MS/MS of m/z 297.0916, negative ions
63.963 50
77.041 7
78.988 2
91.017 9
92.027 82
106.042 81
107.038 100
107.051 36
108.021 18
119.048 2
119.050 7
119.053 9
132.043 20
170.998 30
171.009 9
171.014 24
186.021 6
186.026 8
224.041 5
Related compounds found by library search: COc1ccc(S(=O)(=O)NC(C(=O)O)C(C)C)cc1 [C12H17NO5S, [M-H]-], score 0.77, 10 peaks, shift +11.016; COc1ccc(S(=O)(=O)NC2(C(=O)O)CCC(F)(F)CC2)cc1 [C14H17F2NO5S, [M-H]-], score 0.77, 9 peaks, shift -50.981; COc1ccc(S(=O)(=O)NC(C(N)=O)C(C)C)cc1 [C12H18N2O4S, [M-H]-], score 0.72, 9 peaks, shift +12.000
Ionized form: [M-H]-
Which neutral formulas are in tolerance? C13H18N2O4S (+0.5 ppm), C12H20ClFO5 (+1.8 ppm), C12H23ClO4S (-5.6 ppm), C14H19O5P (+6.3 ppm), C9H18N2O9 (-7.9 ppm); 45 CHNOPSFCl formulas within 10 ppm
Chemical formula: C13H18N2O4S
Top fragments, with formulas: 224.041 C10H10NO3S-, 171.014 C7H7O3S-, 107.051 C7H7O-, 106.042 C7H6O-, 92.027 C6H4O-, 91.017 C6H3O-, 77.041 C6H5-, 63.963 O2S-
Output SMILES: COc1ccc(S(=O)(=O)NC2(CC(N)=O)CCC2)cc1
MS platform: Bruker timsTOF Pro 2
Collision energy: 60 eV
CCS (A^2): 168.5
